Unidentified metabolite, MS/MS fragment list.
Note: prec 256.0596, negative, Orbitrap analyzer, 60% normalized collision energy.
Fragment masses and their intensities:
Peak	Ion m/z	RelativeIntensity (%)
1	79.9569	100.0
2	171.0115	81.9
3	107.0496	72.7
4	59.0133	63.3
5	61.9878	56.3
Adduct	[M+Cl]-
Fragments	59.0133 C2H3O2-
Formula	C8H15NO6
Rdbe	2
Np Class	Carbohydrates; Aminosugars and aminoglycosides; Aminosugars
Groups	amide, alcohol
Smiles	CC(=O)NC1C(O)OC(CO)C(O)C1O
Reported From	Homo sapiens, Escherichia coli, Caenorhabditis elegans
